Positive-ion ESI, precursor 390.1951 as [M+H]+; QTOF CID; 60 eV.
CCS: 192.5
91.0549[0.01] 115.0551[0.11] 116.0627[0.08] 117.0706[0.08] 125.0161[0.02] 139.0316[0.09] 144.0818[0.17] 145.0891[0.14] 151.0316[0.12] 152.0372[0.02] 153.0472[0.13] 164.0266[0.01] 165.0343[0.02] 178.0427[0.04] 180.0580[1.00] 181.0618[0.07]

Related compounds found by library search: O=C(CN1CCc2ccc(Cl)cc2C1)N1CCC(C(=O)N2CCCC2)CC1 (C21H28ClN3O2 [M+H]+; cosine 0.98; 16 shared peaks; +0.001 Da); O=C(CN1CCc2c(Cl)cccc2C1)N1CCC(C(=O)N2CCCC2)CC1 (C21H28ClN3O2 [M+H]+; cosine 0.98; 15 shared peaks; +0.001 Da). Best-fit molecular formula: C21H28ClN3O2. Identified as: 2-(6-chloro-1,2,3,4-tetrahydroisoquinolin-2-yl)-1-[4-(pyrrolidine-1-carbonyl)piperidin-1-yl]ethan-1-one. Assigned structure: O=C(CN1CCc2cc(Cl)ccc2C1)N1CCC(C(=O)N2CCCC2)CC1.
